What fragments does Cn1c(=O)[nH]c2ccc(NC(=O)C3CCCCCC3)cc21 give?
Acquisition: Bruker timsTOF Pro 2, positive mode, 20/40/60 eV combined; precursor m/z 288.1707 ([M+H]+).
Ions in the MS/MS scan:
m/z:
80.049, 92.050, 93.057, 97.101, 107.061, 109.077, 119.061, 121.076, 136.088, 147.056, 148.063, 149.059, 163.074, 164.082, 165.067, 288.171
relative abundance:
0.04, 0.04, 0.02, 0.11, 0.08, 0.03, 0.07, 0.05, 0.03, 0.08, 0.08, 0.13, 0.10, 1.00, 0.03, 0.89
ion:
C5H6N+, C6H6N+, C6H7N+, C7H13+, C6H7N2+, -, C7H7N2+, C7H9N2+, C7H10N3+, C8H7N2O+, C8H8N2O+, -, -, C8H10N3O+, -, C16H22N3O2+
